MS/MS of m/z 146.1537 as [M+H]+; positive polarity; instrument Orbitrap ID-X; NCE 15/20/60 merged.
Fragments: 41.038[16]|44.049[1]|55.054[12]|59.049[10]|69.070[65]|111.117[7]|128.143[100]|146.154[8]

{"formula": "C8H19NO", "smiles": "CC(N)CCCC(C)(C)O"}
